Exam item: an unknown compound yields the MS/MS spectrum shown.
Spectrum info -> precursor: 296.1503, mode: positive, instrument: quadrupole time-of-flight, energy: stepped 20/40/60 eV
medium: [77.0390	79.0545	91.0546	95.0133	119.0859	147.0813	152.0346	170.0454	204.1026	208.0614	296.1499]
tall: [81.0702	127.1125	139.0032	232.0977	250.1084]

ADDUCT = [M+H]+
FORMULA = C15H21NO5
SMILES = CCOC1CC(N(C)C(=O)c2ccc(C(=O)O)o2)C1(C)C
